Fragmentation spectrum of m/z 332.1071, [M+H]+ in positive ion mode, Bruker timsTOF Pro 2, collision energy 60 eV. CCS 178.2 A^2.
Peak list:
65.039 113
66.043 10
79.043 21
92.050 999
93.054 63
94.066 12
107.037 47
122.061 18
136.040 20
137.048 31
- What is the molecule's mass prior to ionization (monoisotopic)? 331.0991
- Best-matching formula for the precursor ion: C16H18N3O3S+
- What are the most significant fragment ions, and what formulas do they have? 137.048 C7H7NO2+; 107.037 C6H5NO+; 92.050 C6H6N+
- What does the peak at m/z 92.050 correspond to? C6H6N+
- Loss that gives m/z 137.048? C9H11N2OS
- Formula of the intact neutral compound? C16H17N3O3S
- What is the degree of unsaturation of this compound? 10
- Groups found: methoxy; pyridine; thiophene; pyrimidine
- Give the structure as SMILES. CCc1cc2c(=O)n(Cc3nccc(OC)c3OC)cnc2s1
